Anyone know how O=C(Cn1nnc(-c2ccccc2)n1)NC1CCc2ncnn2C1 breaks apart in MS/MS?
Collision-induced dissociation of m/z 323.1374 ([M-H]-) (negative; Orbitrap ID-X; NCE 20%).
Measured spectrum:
mzs: [41.998, 102.034, 104.050, 120.056, 145.051, 146.024, 159.067, 163.062, 192.089, 203.057, 295.131, 323.137]
intensities: [8, 55, 27, 3, 26, 2, 100, 36, 3, 7, 5, 89]
